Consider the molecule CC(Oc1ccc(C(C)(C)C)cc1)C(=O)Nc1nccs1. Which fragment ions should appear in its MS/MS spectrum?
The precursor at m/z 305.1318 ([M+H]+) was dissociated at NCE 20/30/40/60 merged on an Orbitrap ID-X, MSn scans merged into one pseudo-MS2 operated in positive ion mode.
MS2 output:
30-100%: 58.995	101.017	127.032	305.132. 5-30%: 57.987	91.054	100.009	100.021	105.070	155.027	156.035	177.127.
